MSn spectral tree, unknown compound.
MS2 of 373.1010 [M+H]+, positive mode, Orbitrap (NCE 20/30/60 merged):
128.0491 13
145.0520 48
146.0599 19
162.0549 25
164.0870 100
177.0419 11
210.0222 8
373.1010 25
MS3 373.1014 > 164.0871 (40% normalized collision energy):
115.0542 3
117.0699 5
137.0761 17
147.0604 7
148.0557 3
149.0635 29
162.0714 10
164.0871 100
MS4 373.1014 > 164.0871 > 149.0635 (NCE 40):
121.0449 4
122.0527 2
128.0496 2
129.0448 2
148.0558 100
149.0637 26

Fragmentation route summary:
C19H18FN2O3S+ -(C9H7NO3S)-> C10H11FN+ -(CH3)-> C9H8FN+
Q: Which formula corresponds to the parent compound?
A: C19H17FN2O3S
Q: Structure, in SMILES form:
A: Cc1cc(F)cc2c1CN(S(=O)(=O)c1ccc3[nH]c(=O)ccc3c1)CC2
